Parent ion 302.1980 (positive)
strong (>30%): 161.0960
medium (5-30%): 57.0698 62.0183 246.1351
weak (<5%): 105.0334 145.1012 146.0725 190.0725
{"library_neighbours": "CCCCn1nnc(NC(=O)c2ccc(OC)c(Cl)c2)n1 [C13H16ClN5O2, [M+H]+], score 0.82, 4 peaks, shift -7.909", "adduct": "[M+H]+", "formula": "C16H23N5O", "neutral_losses": "C4H8 (butene) to 246.1351", "groups": "amide, benzene ring", "smiles": "CCCCn1nnc(NC(=O)c2ccc(C(C)(C)C)cc2)n1", "instrument": "Orbitrap ID-X", "collision_energy": "NCE 45"}
